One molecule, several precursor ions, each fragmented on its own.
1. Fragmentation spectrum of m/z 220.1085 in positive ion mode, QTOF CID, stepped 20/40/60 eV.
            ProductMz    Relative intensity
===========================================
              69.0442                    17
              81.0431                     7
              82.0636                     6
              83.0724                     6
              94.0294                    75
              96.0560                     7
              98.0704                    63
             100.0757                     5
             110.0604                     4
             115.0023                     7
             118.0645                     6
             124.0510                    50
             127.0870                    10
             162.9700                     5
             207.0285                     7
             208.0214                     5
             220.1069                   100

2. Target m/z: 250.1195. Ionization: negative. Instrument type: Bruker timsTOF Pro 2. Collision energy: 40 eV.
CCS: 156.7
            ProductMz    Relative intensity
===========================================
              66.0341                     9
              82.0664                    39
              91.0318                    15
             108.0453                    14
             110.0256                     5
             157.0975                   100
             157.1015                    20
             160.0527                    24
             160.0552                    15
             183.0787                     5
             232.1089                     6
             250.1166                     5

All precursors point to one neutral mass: 251.1274 from 220.1085 as [M+H-CH3OH]+, 251.1268 from 250.1195 as [M-H]-.
Formula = C12H17N3O3
Fragments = from the [M-H]- precursor, 160.0527 C8H6N3O-, 157.0975 C7H13N2O2-, 108.0453 C6H6NO-, 91.0318 C5H3N2-, 82.0664 C5H8N-
Smiles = COCC1(C(N)=O)CCCN1C(=O)c1cc[nH]c1
Name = 2-(methoxymethyl)-1-(1H-pyrrole-3-carbonyl)pyrrolidine-2-carboxamide
